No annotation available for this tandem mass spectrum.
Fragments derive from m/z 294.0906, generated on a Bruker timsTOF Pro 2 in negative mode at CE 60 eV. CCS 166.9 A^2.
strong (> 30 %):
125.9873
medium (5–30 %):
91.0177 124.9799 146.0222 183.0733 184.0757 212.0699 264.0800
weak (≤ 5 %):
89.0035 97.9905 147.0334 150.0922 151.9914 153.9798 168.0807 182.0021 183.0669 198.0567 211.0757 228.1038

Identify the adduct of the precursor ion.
[M-H]-
Exact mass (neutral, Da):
295.0975
Precursor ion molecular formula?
C15H17ClNO3-
Can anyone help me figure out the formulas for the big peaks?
264.0800 C14H15ClNO2-; 212.0699 C13H10NO2-; 184.0757 C12H10NO-; 182.0021 C8H5ClNO2-; 125.9873 C6H3ClO-; 124.9799 C6H2ClO-; 91.0177 C6H3O-; 89.0035 C6HO-
Assignment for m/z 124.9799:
C6H2ClO-
What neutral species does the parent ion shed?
CH2O (formaldehyde) to 264.0800
Formula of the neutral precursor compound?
C15H18ClNO3
Note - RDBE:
7
What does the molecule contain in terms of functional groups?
amide, phenol, benzene ring, pyrrolidine, aryl chloride
Annotation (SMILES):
CC1(C)CN(C(=O)c2ccc(Cl)cc2O)C2COCC21
